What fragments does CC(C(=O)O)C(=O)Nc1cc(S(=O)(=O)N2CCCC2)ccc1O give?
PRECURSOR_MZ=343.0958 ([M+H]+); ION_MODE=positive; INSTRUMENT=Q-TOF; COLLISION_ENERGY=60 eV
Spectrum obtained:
strong (>30%): 80.049
medium (5-30%): 177.102 162.055 134.061 124.040 108.044 106.029 101.024 96.045 83.012 72.081 70.065
